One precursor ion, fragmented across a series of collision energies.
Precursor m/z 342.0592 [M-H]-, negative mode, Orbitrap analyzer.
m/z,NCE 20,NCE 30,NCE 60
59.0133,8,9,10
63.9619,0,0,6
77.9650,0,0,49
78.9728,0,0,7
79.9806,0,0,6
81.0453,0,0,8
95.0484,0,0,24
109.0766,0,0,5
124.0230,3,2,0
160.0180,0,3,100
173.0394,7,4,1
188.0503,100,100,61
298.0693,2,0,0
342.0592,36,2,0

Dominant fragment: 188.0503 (C6H10N3O2S-) at low energy, 160.0180 (C4H6N3O2S-) at high energy.
Annotate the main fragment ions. 188.0503 C6H10N3O2S-; 160.0180 C4H6N3O2S-; 77.9650 NO2S-
Assigned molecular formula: C13H17N3O4S2
What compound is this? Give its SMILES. CCn1cc(S(=O)(=O)NC(CC(=O)O)c2ccsc2)nc1C
